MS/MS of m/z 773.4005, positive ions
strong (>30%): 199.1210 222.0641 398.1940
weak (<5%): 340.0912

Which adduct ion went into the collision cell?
[2M+Na]+
Enter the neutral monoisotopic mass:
375.2059
Suggest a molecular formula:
C22H25N5O
Annotated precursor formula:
C44H50N10NaO2+
From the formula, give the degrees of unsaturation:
13
Propose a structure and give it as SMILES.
O=C(Nc1ccn(Cc2ccccc2)n1)N1CCCC(Nc2ccccc2)C1
Best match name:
N-(1-benzyl-1H-pyrazol-3-yl)-3-(phenylamino)piperidine-1-carboxamide
Instrument:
Bruker timsTOF Pro 2
Collision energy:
60 eV
CCS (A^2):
270.9
